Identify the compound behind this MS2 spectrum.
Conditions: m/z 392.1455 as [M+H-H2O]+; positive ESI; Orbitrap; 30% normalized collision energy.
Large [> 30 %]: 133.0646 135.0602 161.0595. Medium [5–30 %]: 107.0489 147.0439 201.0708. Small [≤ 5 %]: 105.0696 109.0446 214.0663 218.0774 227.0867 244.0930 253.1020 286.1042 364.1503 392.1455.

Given [M+H-H2O]+, one obtains M = 392.1455 + 17.0033 = 409.1488 Da.
Elemental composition C24H21F2NO3 (-0.4 ppm, RDBE 14), picked from 71 formulas within 5 ppm.
Breaking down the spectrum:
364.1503 C23H20F2NO+, loss of carbon monoxide (CO)
214.0663 C13H9FNO+, loss of C11H11FO
201.0708 C13H10FO+, loss of C11H10FNO
161.0595 C10H9O2+, loss of C14H11F2N
147.0439 C9H7O2+, loss of C15H13F2N
135.0602 C9H8F+, loss of C15H12FNO2
133.0646 C9H9O+, loss of C15H11F2NO
107.0489 C7H7O+, loss of C17H13F2NO
105.0696 C8H9+, loss of C16H11F2NO2
Answer: Ezetimibe; C24H21F2NO3; c1cc(F)ccc1N1C(=O)C(CCC(O)c2ccc(F)cc2)C1c1ccc(O)cc1
State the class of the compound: Beta lactams
